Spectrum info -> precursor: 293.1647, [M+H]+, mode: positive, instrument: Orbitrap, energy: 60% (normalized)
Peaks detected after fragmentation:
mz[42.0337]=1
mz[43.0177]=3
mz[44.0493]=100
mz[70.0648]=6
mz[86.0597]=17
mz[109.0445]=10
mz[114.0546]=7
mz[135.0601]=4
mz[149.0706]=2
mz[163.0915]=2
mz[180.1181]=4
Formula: C16H21FN2O2
Smiles: CC(=O)N(C)CC(=O)N1CCCC1Cc1cccc(F)c1
